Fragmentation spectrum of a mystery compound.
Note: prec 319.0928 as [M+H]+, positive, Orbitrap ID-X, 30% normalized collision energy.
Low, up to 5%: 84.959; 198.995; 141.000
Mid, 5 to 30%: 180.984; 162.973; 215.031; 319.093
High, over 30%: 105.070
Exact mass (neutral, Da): 318.0861. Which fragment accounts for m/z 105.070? C8H9+. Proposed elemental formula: C16H18N2OS2. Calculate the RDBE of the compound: 9. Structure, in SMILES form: CSc1nc2c(c(=O)n1CCc1ccccc1)SC(C)C2.
